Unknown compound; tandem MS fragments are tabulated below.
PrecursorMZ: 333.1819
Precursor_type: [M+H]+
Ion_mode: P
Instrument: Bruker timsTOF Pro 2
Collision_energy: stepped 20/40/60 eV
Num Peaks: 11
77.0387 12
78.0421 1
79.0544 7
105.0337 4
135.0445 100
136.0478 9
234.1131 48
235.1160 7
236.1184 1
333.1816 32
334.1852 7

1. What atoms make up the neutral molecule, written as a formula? C18H24N2O4
2. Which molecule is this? (2S,4S)-1-[(1,3-dioxaindan-4-yl)methyl]-4-methoxy-2-(pyrrolidine-1-carbonyl)pyrrolidine
3. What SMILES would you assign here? COC1CC(C(=O)N2CCCC2)N(Cc2cccc3c2OCO3)C1
